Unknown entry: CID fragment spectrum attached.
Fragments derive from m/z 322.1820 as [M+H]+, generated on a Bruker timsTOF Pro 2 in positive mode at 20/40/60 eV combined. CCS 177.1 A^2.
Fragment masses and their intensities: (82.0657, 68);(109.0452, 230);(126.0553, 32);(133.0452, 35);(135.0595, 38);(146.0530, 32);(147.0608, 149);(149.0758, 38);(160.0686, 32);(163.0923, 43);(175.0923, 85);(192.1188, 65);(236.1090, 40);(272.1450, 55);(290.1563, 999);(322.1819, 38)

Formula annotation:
C18H24FNO3
Connectivity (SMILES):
COC(C(=O)N1CCC(O)(Cc2cccc(F)c2)CC1)C1CC1
